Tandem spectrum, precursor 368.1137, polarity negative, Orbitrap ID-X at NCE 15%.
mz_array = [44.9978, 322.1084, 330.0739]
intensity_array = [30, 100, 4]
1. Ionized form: [M+HCOO]-
2. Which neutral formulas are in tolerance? C17H19F2NOS (-0.1 ppm), C19H17NO4 (-0.8 ppm), C16H18FNO5 (-4.3 ppm), C8H19F2N3O8 (+4.6 ppm); 28 CHNOPSFCl formulas within 5 ppm
3. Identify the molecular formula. C19H17NO4
4. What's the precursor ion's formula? C20H18NO6-
5. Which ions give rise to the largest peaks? 322.1084 C19H16NO4-
6. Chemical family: Phenylpropanoids and polyketides / 2-arylbenzofuran flavonoids
7. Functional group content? amide; phenol; benzene ring; morpholine; furan
8. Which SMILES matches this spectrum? O=C(c1c(-c2ccccc2)oc2ccc(O)cc12)N1CCOCC1
